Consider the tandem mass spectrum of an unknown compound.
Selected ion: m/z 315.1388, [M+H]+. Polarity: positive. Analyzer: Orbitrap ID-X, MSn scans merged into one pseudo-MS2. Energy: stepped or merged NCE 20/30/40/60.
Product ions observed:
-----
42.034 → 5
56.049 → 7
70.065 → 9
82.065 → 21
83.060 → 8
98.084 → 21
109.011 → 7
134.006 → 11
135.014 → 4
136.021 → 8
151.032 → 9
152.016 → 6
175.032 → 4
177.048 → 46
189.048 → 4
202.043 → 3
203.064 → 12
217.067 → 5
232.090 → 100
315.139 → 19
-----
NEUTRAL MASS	314.1314
FORMULA	C15H18N6S
SMILES	c1nc(CN2CCN(c3nsc4ccccc34)CC2)n(C)n1
